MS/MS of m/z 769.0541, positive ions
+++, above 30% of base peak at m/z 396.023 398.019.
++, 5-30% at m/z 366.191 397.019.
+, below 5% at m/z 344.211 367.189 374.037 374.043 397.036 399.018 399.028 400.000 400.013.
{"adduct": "[2M+Na]+", "formula": "C14H16ClN3O3S2", "instrument": "Bruker timsTOF Pro 2", "collision_energy": "20 eV", "ccs": "261.4"}
